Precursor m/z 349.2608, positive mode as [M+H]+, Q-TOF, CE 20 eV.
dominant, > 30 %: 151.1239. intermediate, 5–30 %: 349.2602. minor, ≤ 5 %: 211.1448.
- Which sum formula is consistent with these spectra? C19H32N4O2
- Anyone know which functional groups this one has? amide, tertiary amine, piperidine, morpholine, pyrazole
- Proposed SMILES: Cn1cc(CN2CCCCC2C(=O)N2CCOCC2)c(C(C)(C)C)n1
- Substance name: 4-{1-[(3-tert-butyl-1-methyl-1H-pyrazol-4-yl)methyl]piperidine-2-carbonyl}morpholine
